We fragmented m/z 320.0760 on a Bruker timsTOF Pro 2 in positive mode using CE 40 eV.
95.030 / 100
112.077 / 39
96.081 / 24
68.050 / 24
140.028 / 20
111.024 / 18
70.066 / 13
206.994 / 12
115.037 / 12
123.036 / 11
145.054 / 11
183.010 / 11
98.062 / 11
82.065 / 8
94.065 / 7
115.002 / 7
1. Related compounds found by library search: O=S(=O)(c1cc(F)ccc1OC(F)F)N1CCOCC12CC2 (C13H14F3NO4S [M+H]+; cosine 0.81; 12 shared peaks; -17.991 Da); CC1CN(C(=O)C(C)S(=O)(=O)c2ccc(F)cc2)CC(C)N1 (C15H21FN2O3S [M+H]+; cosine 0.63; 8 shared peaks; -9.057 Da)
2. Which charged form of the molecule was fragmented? [M+H]+
3. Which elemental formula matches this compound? C13H15F2NO4S
4. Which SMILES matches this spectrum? c1(S(=O)(=O)N2CCOCC23CC3)ccccc1OC(F)F
